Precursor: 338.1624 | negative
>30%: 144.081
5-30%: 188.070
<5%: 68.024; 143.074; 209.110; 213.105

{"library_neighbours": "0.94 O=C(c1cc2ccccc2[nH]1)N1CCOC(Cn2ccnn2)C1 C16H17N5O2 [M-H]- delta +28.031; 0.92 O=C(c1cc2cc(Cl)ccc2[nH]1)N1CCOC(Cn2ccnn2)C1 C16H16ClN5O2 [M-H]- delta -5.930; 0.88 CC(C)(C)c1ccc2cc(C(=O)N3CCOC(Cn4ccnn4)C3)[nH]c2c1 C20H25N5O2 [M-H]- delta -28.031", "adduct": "[M-H]-", "neutral_mass": "339.1695", "formula": "C18H21N5O2", "smiles": "c1cn(CC2CN(C(=O)c3cc4c(C)c(C)ccc4[nH]3)CCO2)nn1", "instrument": "Bruker timsTOF Pro 2", "collision_energy": "40 eV", "ccs": "204.4"}
